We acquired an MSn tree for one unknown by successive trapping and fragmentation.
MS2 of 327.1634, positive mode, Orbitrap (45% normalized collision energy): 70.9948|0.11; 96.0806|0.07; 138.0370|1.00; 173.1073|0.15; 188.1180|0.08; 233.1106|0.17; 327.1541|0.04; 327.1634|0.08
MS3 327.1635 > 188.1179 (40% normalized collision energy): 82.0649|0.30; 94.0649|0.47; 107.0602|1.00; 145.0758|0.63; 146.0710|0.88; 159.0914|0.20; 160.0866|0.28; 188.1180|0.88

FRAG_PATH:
C18H23N4S+ -(C7H9NS)-> C11H14N3+
What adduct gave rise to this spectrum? [M+H]+
Proposed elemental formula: C18H22N4S
Resolved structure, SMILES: C1CC1c1nc(CN2CCC3CN(c4ccccn4)CC32)cs1
